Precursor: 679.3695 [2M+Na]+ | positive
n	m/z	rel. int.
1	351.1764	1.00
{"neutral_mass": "328.1899", "formula": "C18H24N4O2", "instrument": "Bruker timsTOF Pro 2", "collision_energy": "20 eV", "ccs": "267.9"}
